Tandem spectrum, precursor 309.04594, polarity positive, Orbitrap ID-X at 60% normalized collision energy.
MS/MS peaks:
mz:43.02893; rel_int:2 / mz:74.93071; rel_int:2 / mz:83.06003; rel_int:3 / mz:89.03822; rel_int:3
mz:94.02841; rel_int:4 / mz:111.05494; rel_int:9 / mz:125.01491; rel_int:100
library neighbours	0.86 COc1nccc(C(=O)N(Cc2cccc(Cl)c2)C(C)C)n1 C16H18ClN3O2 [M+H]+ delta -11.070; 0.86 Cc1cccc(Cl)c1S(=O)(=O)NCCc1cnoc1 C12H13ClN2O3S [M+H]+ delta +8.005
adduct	[M+H]+
candidate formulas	C14H13ClN2O2S (+0.1 ppm), C12H6F6N2O (+0.8 ppm), C6H15Cl2FN6OS (-0.8 ppm), C7H13ClN8S2 (-2.1 ppm); 42 CHNOPSFCl formulas within 5 ppm
formula	C14H13ClN2O2S
precursor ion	C14H14ClN2O2S+
smiles	O=C(CSCc1ccccc1Cl)NN=Cc1ccco1
